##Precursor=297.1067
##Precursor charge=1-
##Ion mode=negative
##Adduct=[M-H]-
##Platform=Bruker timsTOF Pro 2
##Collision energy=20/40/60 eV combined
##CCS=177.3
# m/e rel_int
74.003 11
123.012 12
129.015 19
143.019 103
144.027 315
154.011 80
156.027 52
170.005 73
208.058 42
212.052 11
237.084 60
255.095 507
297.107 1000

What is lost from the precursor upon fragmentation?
C2H2O (ketene) to 255.095
Best-fit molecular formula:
C14H16F2N2O3
Suggested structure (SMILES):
CC(=O)N1CCC(C)(C(=O)Nc2cc(F)cc(F)c2O)C1
